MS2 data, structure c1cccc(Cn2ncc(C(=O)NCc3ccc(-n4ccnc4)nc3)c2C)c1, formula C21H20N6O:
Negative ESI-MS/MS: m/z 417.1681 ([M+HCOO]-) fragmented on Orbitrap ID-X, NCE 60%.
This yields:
44.998 | 100
65.014 | 2
66.034 | 11
67.030 | 8
144.056 | 12
